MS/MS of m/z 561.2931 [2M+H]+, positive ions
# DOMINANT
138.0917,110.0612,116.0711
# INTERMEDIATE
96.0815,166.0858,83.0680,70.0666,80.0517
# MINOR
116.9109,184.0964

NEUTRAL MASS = 280.1423
FORMULA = C14H20N2O4
SMILES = Cc1noc(C)c1CC(C)C(=O)N(CC(=O)O)C1CC1
INSTRUMENT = Bruker timsTOF Pro 2
COLLISION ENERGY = 60 eV
CCS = 220.4
